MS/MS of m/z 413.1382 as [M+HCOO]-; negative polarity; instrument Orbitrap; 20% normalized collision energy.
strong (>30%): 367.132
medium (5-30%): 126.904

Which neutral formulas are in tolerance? C20H21ClN4O (-1.1 ppm), C12H24F4N2O4S (+1.9 ppm), C14H26Cl2N4O3 (+4.9 ppm); 49 CHNOPSFCl formulas within 5 ppm. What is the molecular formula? C20H21ClN4O. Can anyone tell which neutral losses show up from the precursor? CH2O2 (formic acid from the adduct) to 367.132. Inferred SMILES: Cc1ccc(Cl)cc1N1CCC(CNC(=O)c2c[nH]c3ncccc23)C1.
